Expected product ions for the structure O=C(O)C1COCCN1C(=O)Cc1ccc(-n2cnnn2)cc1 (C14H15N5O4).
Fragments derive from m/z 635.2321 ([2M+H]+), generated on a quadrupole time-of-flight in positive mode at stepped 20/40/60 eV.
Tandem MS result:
over 30%: m/z 131.062 / 318.120
5 to 30%: m/z 159.056
up to 5%: m/z 86.061 / 205.074
